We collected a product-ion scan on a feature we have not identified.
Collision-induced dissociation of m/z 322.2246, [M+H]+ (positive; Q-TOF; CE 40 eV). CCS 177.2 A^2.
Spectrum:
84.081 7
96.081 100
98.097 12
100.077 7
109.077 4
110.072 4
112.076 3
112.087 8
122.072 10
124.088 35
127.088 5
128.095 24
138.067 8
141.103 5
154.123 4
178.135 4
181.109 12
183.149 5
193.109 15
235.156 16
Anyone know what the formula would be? C16H27N5O2. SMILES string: Cc1n[nH]c(C)c1NC(=O)CN1CC(C)C(N2CCOCC2)C1.
